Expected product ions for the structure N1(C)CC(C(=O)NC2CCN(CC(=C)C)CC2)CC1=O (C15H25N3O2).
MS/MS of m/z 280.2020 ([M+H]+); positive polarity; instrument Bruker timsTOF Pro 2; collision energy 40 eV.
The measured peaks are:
# M/Z	norm. int.
138.1285	1000
82.0658	493
84.0815	233
166.0866	158
136.1128	137
138.0553	102
110.0973	92
280.2017	80
108.0816	60
98.0606	54
237.1614	40
80.0505	39
95.0856	39
123.1044	37
152.0716	37
97.0896	33
CCS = 167.3
